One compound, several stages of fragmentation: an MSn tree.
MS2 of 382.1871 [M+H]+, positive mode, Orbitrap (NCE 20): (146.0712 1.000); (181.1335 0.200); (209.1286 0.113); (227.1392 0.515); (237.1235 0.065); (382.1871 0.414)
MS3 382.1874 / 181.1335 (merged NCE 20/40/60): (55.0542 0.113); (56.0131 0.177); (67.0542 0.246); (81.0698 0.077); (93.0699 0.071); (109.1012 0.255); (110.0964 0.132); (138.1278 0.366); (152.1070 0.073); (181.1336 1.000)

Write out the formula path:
C20H24N5O3+, minus C10H7N3O2 gives C10H17N2O+
FORMULA: C20H23N5O3
SMILES: c12ccc(NC(=O)CN3C(=O)NC4(CC(C)CC(C)C4)C3=O)cc1nccn2
